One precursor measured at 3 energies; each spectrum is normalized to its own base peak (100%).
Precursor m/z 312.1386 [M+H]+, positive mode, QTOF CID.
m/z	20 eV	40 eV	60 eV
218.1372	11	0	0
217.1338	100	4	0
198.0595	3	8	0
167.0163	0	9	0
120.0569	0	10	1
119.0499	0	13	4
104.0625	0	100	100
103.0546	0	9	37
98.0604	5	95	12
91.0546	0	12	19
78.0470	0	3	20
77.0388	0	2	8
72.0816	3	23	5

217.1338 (C13H17N2O+) rules the low-energy spectrum, and 104.0625 (C8H8+) rules the high-energy one.
{"fragments": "217.1338 C13H17N2O+; 119.0499 C8H7O+; 104.0625 C8H8+; 103.0546 C8H7+; 98.0604 C5H8NO+; 91.0546 C7H7+; 78.0470 C6H6+; 72.0816 C4H10N+", "formula": "C14H21N3O3S", "smiles": "CNS(=O)(=O)Cc1ccc(CNC(=O)N2CCCC2)cc1", "name": "N-({4-[(methylsulfamoyl)methyl]phenyl}methyl)pyrrolidine-1-carboxamide"}
